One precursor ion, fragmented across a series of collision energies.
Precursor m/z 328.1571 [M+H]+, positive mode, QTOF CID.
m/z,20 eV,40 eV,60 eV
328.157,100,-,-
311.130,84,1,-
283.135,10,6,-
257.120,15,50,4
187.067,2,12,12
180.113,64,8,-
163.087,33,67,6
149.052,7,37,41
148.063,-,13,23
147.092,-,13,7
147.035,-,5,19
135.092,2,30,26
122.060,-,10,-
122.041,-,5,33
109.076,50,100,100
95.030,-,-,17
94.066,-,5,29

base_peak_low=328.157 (C17H19FN5O+); base_peak_high=109.076 (C6H9N2+)
Molecular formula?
C17H18FN5O
Suggested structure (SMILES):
C1(C(N)=O)CN(c2ccc(F)cc2C#N)CC1c1cnn(C)c1C
